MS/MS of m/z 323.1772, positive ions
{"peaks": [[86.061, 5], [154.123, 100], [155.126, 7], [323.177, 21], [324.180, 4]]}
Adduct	[M+H]+
Formula	C17H23FN2O3
Fragments	154.123 C9H16NO+, 86.061 C4H8NO+
Smiles	COc1cc(NC(=O)C2COCCN2CC2CCC2)ccc1F
Instrument	Bruker timsTOF Pro 2
Collision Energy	20 eV
Ccs	180.0
